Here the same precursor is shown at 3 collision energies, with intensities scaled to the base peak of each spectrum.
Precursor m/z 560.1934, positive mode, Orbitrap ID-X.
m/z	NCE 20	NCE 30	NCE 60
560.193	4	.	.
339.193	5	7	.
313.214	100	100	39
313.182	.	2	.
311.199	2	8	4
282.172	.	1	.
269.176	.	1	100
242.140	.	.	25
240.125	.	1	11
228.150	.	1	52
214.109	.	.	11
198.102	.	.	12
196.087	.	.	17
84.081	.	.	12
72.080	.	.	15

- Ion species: [M+H]+
- Annotated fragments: 313.214 C17H25N6+; 242.140 C13H16N5+; 240.125 C13H14N5+; 214.109 C11H12N5+; 196.087 C12H10N3+; 84.081 C5H10N+; 72.080 C4H10N+
- Candidate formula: C26H31Cl2N7O3
- Compound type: Diazinanes / Piperazines
- What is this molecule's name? Infigratinib
- Elucidated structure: CCN1CCN(c2ccc(Nc3cc(N(C)C(=O)Nc4c(Cl)c(OC)cc(OC)c4Cl)ncn3)cc2)CC1
